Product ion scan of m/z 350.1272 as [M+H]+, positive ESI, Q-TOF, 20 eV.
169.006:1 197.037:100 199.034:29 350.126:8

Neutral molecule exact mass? 349.1193. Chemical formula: C17H20ClN3O3. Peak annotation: 197.037 C10H10ClO2+. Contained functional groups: alcohol; secondary amine; benzene ring; pyrazole; aryl chloride. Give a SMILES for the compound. OC1CC(NCc2cc(Cl)c3c(c2)OCCCO3)C1n1cccn1.
